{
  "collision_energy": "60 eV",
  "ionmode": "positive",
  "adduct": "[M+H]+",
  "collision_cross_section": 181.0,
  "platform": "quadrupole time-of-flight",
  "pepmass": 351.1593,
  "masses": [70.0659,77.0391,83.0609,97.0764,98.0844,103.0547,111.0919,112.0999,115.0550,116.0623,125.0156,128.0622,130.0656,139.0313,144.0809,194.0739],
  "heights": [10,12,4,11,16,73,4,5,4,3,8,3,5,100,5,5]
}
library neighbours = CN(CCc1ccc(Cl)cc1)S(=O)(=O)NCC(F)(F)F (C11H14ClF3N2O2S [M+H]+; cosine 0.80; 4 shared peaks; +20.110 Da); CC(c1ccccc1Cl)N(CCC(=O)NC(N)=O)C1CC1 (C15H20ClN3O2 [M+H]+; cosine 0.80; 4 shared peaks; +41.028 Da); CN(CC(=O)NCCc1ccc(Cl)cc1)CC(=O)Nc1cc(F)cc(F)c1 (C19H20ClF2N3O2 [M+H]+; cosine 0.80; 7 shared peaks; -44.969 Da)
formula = C17H23ClN4O2
rdbe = 8
smiles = COCc1noc(CN2CCN(CCc3ccc(Cl)cc3)CC2)n1
